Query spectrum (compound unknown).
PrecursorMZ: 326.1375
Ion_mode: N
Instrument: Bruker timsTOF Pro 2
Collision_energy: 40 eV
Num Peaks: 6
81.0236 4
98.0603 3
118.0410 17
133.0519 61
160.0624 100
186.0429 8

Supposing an [M-H]- ion, M works out to 326.1375 + 1.0073 = 327.1448 Da.
Mass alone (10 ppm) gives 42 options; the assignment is C15H17N7O2, error +1.2 ppm, RDBE 11.
Product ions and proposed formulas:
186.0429 C8H4N5O-, loss of C7H12N2O
160.0624 C7H6N5-, loss of C8H10N2O2
133.0519 C6H5N4-, loss of C9H11N3O2
118.0410 C6H4N3-, loss of C9H12N4O2
Explained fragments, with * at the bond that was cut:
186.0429 *C(=O)Nc1cnn(-c2ncccn2)c1
160.0624 *Nc1cnn(-c2ncccn2)c1
On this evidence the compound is 1-[1-(3,5-dimethyl-1,2-oxazol-4-yl)ethyl]-3-[1-(pyrimidin-2-yl)-1H-pyrazol-4-yl]urea (C15H17N7O2), SMILES Cc1noc(C)c1C(C)NC(=O)Nc1cnn(-c2ncccn2)c1.
